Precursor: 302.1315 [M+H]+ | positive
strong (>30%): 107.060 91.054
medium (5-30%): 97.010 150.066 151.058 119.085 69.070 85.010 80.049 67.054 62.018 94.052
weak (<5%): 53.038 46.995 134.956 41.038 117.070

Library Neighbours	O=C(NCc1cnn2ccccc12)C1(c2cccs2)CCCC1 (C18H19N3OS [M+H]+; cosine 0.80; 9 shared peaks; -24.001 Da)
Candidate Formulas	C8H23N5O3S2 (0.0 ppm), C10H22Cl2FN5 (+2.0 ppm), C16H19N3OS (-2.2 ppm), C8H21ClFN7S (-3.1 ppm), C11H22F2NO4P (-4.1 ppm); 16 CHNOPSFCl formulas within 5 ppm
Formula	C16H19N3OS
Fragments	151.058 C9H11S+, 150.066 C7H8N3O+, 107.060 C6H7N2+, 97.010 C5H5S+, 69.070 C5H9+
Groups	amide, thiophene, pyrimidine
Smiles	O=C(NCCc1cncnc1)C1(c2cccs2)CCCC1
Instrument	Orbitrap ID-X
Collision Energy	NCE 60%
